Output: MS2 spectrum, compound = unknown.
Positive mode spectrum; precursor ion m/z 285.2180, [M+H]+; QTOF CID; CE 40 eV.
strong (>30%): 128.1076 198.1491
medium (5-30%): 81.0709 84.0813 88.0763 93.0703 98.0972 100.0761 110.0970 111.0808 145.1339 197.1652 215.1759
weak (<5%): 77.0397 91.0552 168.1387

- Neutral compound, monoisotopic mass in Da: 284.2100
- In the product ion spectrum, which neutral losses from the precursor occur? C4H8O2 (C4H8O2) to 197.1652
- What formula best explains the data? C15H28N2O3
- Report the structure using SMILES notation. CCCC(=O)NCC1(CNC(=O)CCC)CCOCC1
